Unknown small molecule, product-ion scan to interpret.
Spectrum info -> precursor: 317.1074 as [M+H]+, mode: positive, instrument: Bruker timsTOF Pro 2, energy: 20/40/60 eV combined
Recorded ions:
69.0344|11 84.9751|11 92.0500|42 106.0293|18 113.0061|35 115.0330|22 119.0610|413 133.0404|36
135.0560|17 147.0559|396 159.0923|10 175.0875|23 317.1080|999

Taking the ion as [M+H]+, the neutral mass is 317.1074 - 1.0073 = 316.1001 Da.
Formula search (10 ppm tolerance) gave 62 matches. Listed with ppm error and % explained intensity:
C12H17FN4O3S -1.3 ppm, 100%
C15H16N4O2S +2.3 ppm, 100%
C13H21N2O3PS -2.9 ppm, 100%
C14H21ClN2O2S -3.5 ppm, 100%
Explained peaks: C15H16N4O2S ties C12H17FN4O3S. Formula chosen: C15H16N4O2S (+2.3 ppm, RDBE 10).
Fragment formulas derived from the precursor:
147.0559 C8H7N2O+, loss of C7H10N2OS
133.0404 C7H5N2O+, loss of C8H12N2OS
119.0610 C7H7N2+, loss of C8H10N2O2S
92.0500 C6H6N+, loss of C9H11N3O2S
Cleavage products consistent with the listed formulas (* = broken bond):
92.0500 *Nc1ccccc1*
All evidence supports C15H16N4O2S with the connectivity CCc1nnsc1C(=O)N1CC(C)C(=O)Nc2ccccc21.
